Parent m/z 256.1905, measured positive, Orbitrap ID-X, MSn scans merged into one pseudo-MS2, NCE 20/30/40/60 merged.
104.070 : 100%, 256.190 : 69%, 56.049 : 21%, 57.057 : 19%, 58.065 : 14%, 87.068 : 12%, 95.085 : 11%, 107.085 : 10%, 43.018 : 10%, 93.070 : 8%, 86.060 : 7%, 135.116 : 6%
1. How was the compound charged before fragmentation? [M+H]+
2. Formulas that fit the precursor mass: C14H25NO3 (-0.9 ppm)
3. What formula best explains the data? C14H25NO3
4. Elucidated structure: [N+]1([O-])(C2CC(C(=C)C)CCC2(C)O)CCOCC1
